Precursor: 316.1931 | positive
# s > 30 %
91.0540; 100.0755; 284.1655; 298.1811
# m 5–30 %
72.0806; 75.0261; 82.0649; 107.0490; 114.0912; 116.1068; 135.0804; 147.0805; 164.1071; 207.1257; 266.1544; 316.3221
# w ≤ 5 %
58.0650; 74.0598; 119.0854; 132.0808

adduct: [M]+
candidate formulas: C14H25F5N2 (-0.4 ppm), C22H24N2 (-0.9 ppm), C9H23F3N8O (-3.3 ppm); 7 CHNOPSFCl formulas within 5 ppm
formula: C22H24N2
precursor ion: C22H24N2+
fragments: 82.0649 C5H8N+; 72.0806 C4H10N+; 58.0650 C3H8N+
name: Pipequaline
smiles: C1CC(CCc2cc(-c3ccccc3)nc3ccccc23)CCN1
instrument: Orbitrap ID-X
collision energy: NCE 20
